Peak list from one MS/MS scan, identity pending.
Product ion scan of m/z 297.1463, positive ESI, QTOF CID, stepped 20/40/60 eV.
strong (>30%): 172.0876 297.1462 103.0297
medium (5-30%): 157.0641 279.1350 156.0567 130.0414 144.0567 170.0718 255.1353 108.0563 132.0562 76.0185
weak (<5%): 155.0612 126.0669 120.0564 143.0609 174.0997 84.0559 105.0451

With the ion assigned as [M+H]+, the free molecule has mass 297.1463 - 1.0073 = 296.1390.
Formula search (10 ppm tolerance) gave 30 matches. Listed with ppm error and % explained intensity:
C15H16N6O +1.6 ppm, 99%
C12H17FN6O2 -2.3 ppm, 92%
C13H21N4O2P -4.0 ppm, 90%
C14H20N2O5 +6.1 ppm, 84%
Fragment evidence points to C15H16N6O; deviation +1.6 ppm, 11 rings plus double bonds.
The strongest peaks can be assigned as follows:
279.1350 C15H15N6+, loss of water (H2O)
172.0876 C10H10N3+, loss of C5H7N3O
156.0567 C9H6N3+, loss of C6H11N3O
130.0414 C7H4N3+, loss of C8H13N3O
103.0297 C6H3N2+, loss of C9H14N4O
Cleavage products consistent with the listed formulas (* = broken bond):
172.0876 *C1CCN(c2ccc(C#N)cn2)C1
156.0567 *CCN(C*)c1ccc(C#N)cn1
103.0297 *c1ccc(C#N)cn1
All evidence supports C15H16N6O with the connectivity CC(=O)Nc1ccn(C2CCN(c3ccc(C#N)cn3)C2)n1.
